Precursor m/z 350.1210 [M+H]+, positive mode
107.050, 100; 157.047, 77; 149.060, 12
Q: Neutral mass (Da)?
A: 349.1126
Q: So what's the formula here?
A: C18H17F2NO4
Q: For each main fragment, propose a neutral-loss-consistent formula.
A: 157.047 C8H7F2O+; 107.050 C7H7O+
Q: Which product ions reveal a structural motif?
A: 107.050 = hydroxybenzyl
Q: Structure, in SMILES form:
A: CC1Oc2ccccc2OC1C(=O)NCc1ccc(OC(F)F)cc1
Q: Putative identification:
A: N-{[4-(difluoromethoxy)phenyl]methyl}-3-methyl-2,3-dihydro-1,4-benzodioxine-2-carboxamide
Q: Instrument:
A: Bruker timsTOF Pro 2
Q: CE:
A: 40 eV
Q: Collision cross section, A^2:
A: 180.2
